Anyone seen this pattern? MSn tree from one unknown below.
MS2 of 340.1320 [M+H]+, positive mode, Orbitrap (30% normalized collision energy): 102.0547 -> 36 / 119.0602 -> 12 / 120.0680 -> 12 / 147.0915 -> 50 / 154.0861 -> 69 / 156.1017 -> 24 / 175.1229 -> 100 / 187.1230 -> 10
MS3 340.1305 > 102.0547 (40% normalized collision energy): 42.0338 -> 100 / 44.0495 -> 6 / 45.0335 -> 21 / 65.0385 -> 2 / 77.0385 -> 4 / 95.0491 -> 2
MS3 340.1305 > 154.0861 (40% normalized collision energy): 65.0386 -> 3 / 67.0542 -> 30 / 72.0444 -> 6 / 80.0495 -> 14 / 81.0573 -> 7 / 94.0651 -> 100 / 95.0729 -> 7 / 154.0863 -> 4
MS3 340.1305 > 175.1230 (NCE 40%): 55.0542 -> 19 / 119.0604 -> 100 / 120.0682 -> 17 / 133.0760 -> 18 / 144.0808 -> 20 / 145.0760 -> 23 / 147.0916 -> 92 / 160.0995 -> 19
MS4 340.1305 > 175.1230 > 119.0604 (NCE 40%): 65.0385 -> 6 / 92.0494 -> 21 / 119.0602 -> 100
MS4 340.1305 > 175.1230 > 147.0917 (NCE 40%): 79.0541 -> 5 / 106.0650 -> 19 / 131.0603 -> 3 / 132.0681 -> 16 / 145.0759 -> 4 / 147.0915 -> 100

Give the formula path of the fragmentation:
C15H22N3O4S+ -(C11H14N2O2S)-> C4H8NO2+
C15H22N3O4S+ -(C7H10N2O2S)-> C8H12NO2+
C15H22N3O4S+ -(C4H7NO4S)-> C11H15N2+ -(C4H8)-> C7H7N2+
C15H22N3O4S+ -(C4H7NO4S)-> C11H15N2+ -(C2H4)-> C9H11N2+
{"formula": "C15H21N3O4S", "smiles": "COC(=O)CN1CCC(N2c3ccccc3N(C)S2(=O)=O)CC1"}
